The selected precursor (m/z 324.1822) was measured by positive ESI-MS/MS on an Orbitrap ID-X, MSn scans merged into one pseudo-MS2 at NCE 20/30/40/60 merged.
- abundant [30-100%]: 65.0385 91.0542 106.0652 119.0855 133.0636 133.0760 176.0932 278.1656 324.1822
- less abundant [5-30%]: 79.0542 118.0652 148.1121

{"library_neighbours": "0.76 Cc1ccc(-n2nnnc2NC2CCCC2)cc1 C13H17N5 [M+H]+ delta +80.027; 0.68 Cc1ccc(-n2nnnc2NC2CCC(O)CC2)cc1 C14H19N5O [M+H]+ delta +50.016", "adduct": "[M+H]+", "neutral_mass": "323.1746", "formula": "C18H21N5O", "precursor_ion": "C18H22N5O+", "fragments": "176.0932 C8H10N5+, 148.1121 C10H14N+, 119.0855 C9H11+, 118.0652 C8H8N+, 91.0542 C7H7+", "smiles": "Cc1ccc(-n2nnnc2NCC(O)c2cc(C)cc(C)c2)cc1"}
